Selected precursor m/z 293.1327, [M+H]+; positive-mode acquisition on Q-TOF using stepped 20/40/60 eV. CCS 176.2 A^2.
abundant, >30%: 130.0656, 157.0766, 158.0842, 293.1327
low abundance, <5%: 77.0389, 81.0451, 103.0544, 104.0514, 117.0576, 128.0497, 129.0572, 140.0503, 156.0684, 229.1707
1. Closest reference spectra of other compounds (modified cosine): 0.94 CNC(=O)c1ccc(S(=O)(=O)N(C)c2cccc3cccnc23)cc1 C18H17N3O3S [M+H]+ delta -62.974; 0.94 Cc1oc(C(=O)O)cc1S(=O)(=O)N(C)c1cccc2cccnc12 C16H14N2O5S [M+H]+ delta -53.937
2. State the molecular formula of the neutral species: C15H20N2O2S
3. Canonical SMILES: c1ccccc1-n1cc(CS(=O)(=O)CCC(C)C)cn1
